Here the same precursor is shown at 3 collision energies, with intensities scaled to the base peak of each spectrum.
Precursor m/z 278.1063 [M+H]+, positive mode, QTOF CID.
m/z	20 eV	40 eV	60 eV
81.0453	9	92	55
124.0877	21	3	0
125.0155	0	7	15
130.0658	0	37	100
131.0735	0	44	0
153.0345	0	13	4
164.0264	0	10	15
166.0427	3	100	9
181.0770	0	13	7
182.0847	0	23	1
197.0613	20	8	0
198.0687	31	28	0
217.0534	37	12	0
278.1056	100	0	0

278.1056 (C14H17ClN3O+) rules the low-energy spectrum, and 130.0658 (C9H8N+) rules the high-energy one.
fragments	217.0534 C12H10ClN2+; 198.0687 C10H13ClNO+; 197.0613 C10H12ClNO+; 182.0847 C12H10N2+; 166.0427 C9H9ClN+; 164.0264 C9H7ClN+; 131.0735 C9H9N+; 130.0658 C9H8N+
formula	C14H16ClN3O
smiles	Clc1ccc(C2CN(Cc3ccn[nH]3)CCO2)cc1
